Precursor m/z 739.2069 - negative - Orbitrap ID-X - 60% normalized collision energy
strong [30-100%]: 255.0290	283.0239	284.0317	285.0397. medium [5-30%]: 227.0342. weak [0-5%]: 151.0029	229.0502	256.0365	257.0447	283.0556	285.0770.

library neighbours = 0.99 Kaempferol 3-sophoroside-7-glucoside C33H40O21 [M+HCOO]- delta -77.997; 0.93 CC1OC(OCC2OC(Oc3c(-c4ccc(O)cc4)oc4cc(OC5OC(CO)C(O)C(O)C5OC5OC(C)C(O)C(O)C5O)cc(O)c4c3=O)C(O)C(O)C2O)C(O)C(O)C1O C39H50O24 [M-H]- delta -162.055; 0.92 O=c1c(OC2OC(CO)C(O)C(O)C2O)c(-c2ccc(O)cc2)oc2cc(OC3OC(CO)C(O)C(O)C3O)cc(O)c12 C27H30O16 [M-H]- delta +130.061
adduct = [M-H]-
formula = C33H40O19
precursor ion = C33H39O19-
fragments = 285.0397 C15H9O6-, 284.0317 C15H8O6-, 283.0239 C15H7O6-
diagnostic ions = 151.0029 = flavonoid A-ring RDA ion (1,3A-)
class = Phenylpropanoids and polyketides / Flavonoids
np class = Shikimates and Phenylpropanoids; Flavonoids; Flavonols
smiles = OC1C(O)C(COC2OC(C)C(O)C(O)C2O)OC(Oc2c(-c3ccc(O)cc3)oc3cc(OC4OC(C)C(O)C(O)C4O)cc(O)c3c2=O)C1O
name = Robinin
reported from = Melilotus officinalis, Phaseolus vulgaris, Oxytropis muricata, Melilotus albus and 12 more
